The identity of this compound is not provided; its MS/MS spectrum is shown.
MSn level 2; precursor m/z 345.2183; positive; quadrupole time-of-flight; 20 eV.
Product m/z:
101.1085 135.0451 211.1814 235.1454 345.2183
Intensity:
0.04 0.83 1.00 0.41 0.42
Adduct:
[M+H]+
What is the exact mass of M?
344.2100
Exercise: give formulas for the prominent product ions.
235.1454 C13H19N2O2+; 211.1814 C12H23N2O+; 135.0451 C8H7O2+; 101.1085 C5H13N2+
Which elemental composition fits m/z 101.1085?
C5H13N2+
Give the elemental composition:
C20H28N2O3
Elucidated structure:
c1(O)ccc(C(=O)N2CCCN(C(=O)CC3CCCC3)CC2)cc1C
